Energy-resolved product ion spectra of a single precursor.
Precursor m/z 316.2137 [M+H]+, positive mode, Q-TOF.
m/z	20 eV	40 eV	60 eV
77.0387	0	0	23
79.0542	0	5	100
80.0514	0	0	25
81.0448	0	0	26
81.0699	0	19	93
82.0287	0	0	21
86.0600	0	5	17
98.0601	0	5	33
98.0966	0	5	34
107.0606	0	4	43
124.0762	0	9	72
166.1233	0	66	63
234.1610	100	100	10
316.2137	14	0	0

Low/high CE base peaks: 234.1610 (C13H20N3O+) / 79.0542 (C6H7+).
FRAGMENTS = 234.1610 C13H20N3O+, 166.1233 C10H16NO+, 124.0762 C7H10NO+, 107.0606 C6H7N2+, 98.0966 C6H12N+, 98.0601 C5H8NO+, 86.0600 C4H8NO+, 82.0287 C4H4NO+
FORMULA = C17H25N5O
SMILES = Cc1nccn1CCCC(=O)N1CCCCC1Cn1cccn1
